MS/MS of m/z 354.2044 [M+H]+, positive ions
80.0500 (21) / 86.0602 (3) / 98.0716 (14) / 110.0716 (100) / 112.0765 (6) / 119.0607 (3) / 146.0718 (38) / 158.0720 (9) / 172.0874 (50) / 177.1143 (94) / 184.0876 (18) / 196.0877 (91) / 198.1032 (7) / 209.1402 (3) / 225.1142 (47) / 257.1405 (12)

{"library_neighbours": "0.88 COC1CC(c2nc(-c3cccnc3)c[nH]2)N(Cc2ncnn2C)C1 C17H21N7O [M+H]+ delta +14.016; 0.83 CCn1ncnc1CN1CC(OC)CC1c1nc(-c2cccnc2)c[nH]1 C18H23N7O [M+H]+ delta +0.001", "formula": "C18H23N7O", "precursor_ion": "C18H24N7O+", "smiles": "COC1CC(c2nc(-c3cccnc3)c[nH]2)N(Cc2nnc(C)n2C)C1", "instrument": "Bruker timsTOF Pro 2", "collision_energy": "40 eV", "ccs": "186.6"}
